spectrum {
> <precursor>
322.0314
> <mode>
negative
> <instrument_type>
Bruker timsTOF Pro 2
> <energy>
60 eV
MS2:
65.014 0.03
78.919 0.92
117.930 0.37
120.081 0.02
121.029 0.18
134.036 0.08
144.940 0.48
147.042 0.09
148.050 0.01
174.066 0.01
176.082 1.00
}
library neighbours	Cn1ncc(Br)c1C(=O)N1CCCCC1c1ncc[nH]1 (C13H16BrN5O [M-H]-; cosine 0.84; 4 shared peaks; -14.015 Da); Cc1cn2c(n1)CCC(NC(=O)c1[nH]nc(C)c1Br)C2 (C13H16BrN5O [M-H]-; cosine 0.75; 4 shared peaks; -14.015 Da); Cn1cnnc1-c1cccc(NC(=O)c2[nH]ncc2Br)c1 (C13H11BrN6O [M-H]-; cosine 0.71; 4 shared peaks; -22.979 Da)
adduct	[M-H]-
neutral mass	323.0382
formula	C12H14BrN5O
fragments	176.082 C9H10N3O-; 147.042 C7H5N3O-; 144.940 C3H2BrN2-; 134.036 C6H4N3O-; 121.029 C5H3N3O-; 78.919 Br-; 65.014 C3HN2-
groups	amide; pyrazole; aryl bromide
smiles	O=C(Nc1cc(C2CCCC2)[nH]n1)c1[nH]ncc1Br
